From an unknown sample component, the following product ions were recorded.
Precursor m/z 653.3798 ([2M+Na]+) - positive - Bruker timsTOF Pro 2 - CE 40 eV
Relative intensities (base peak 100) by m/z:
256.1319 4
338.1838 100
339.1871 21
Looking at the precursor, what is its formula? C36H50N6NaO4+. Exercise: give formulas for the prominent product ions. 338.1838 C18H25N3NaO2+, 256.1319 C14H19NNaO2+. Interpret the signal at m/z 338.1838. C18H25N3NaO2+. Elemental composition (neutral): C18H25N3O2. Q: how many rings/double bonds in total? 8. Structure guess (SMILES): COc1ccccc1CC(C)(C)NC(=O)CCn1cc(C)cn1.
